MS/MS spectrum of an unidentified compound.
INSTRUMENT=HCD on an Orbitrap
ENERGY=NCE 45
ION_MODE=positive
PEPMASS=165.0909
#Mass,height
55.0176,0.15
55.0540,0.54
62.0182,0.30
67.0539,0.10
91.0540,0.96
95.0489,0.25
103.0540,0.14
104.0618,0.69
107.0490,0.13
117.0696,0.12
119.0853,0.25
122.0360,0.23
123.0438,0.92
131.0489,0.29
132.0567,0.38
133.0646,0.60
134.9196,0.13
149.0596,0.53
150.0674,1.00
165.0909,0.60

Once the [M+H]+ adduct is accounted for, M = 165.0909 - 1.0073 = 164.0836 Da.
Note: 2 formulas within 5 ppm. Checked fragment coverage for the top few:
C10H12O2 -0.6 ppm, 91%
C5H13ClN4 +4.6 ppm, 7%
m/z 91.0540 unexplained by C5H13ClN4; explained by C10H12O2 as C7H7+.
Fragment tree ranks C10H12O2 first (-0.6 ppm, RDBE 5).
Reading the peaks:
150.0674 C9H10O2+, loss of a methyl radical (CH3)
149.0596 C9H9O2+, loss of CH4
133.0646 C9H9O+, loss of CH4O
132.0567 C9H8O+, loss of CH5O
123.0438 C7H7O2+, loss of propene (C3H6)
104.0618 C8H8+, loss of C2H5O2
91.0540 C7H7+, loss of C3H6O2 (methyl acetate or propionic acid)
Result: hinokitiol | C10H12O2 | CC(C)c1cccc(O)c(=O)c1
Documented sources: Thujopsis dolabrata, Thuja plicata and 6 more
